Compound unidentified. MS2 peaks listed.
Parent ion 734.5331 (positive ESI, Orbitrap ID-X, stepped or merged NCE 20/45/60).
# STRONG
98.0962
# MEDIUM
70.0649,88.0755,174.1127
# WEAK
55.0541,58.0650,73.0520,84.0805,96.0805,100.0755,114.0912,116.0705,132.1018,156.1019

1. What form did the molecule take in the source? [M+H]+
2. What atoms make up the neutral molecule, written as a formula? C41H71N3O8
3. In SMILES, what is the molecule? CCC1OC(=O)CC(O)C(C)C(OC2OC(C)C(O)C(N(C)C)C2O)C(CCN2CCCCC2)CC(C)C(=O)C=CC(C)=CC1CN1CCCCC1
4. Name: Tildipirosin
